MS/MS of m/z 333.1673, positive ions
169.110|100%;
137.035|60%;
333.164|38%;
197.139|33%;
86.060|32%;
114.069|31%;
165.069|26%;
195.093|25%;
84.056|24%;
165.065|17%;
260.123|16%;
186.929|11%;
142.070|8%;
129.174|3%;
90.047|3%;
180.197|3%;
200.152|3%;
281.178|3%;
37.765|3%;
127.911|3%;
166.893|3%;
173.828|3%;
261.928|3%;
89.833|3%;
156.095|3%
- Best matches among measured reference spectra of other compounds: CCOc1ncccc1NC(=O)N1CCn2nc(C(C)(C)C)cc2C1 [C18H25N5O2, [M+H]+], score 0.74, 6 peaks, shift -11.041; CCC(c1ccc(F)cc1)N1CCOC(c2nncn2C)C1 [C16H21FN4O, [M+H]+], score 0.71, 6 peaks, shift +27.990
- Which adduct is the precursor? [M+H]+
- Molecular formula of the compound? C15H20N6O3
- Fragment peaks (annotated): 165.065 C8H9N2O2+, 137.035 C6H5N2O2+, 86.060 C4H8NO+, 84.056 C3H6N3+
- Give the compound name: N-(2-ethoxypyridin-3-yl)-2-(4-methyl-4H-1,2,4-triazol-3-yl)morpholine-4-carboxamide
- 2D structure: CCOc1ncccc1NC(=O)N1CCOC(c2nncn2C)C1
- MS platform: Bruker timsTOF Pro 2
- Which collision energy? stepped 20/40/60 eV
- CCS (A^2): 250.4
